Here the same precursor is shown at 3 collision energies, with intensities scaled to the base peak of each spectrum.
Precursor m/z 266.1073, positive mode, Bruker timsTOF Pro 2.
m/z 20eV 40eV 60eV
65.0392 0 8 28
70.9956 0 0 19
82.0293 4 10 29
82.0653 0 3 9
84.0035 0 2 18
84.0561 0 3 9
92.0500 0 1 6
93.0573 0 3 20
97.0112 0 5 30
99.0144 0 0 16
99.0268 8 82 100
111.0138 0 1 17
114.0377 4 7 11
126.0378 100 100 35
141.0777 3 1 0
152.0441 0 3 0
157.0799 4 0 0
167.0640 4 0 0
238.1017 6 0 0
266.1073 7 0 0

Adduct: [M+H]+
Formula: C11H15N5OS
Smiles: CCc1cnc(CN(C)C(=O)c2cnnn2C)s1
Name: N-[(5-ethyl-1,3-thiazol-2-yl)methyl]-N,1-dimethyl-1H-1,2,3-triazole-5-carboxamide
